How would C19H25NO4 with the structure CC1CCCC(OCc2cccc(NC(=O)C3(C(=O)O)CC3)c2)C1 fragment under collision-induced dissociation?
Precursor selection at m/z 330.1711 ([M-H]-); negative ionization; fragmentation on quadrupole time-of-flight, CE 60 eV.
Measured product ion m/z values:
# tall (30-100%)
218.156; 106.067; 111.081
# medium (5-30%)
105.058; 103.043; 120.045; 173.084; 104.050
